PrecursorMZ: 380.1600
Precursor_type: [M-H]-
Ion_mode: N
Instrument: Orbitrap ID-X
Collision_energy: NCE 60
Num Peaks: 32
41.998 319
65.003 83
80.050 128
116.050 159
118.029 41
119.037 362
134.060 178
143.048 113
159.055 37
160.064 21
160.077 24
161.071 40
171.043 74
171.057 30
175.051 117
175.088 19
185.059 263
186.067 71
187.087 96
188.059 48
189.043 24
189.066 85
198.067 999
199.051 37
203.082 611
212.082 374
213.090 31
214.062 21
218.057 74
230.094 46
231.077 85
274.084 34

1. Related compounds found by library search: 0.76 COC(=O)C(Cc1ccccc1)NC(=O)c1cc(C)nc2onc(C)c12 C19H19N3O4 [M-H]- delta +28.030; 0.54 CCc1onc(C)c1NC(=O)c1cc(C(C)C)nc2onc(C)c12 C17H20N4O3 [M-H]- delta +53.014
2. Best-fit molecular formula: C21H23N3O4
3. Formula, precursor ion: C21H22N3O4-
4. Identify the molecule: EiM08-20111
5. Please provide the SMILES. c12c(C(=O)NC(Cc3ccccc3)C(=O)OC)cc(C(C)C)nc1onc2C
